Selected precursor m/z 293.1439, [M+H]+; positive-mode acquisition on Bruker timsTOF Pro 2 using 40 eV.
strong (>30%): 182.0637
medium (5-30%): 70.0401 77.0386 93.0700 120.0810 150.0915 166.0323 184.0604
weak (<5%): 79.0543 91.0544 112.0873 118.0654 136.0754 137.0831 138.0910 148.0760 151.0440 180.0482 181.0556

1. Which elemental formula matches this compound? C14H20N4OS
2. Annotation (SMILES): COc1c(C)cnc(CSc2nncn2C(C)C)c1C
